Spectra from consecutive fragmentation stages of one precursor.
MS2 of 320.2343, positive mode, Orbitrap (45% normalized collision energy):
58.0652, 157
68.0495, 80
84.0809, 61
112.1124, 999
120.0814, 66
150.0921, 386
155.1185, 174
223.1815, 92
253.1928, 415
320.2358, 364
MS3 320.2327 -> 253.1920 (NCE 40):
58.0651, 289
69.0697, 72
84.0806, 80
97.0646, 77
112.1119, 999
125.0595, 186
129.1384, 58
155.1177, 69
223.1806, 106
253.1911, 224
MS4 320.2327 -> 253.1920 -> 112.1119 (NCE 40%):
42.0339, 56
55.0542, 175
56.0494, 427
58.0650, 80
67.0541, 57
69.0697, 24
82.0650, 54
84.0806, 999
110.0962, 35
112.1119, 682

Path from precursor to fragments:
C18H30N3O2+ -(C4H5N)-> C14H25N2O2+ -(C7H11NO2)-> C7H14N+
- How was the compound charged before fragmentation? [M+H]+
- So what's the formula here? C18H29N3O2
- Suggested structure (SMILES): CCN1CCCC1CNC(=O)CC1(n2cccc2)CCOCC1
